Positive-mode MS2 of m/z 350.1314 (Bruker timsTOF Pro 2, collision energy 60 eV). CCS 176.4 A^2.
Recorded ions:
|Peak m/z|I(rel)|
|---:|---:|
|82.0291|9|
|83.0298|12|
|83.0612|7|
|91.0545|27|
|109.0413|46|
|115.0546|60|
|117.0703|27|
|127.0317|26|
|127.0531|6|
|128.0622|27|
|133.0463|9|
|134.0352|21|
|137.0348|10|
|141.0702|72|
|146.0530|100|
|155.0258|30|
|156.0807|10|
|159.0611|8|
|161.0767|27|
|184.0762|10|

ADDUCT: [M+H]+
FORMULA: C17H17F2N3O3
SMILES: Cn1ncc(C(=O)O)c1C(=O)NCC1(c2ccccc2)CC(F)(F)C1
NAME: 5-{[(3,3-difluoro-1-phenylcyclobutyl)methyl]carbamoyl}-1-methyl-1H-pyrazole-4-carboxylic acid
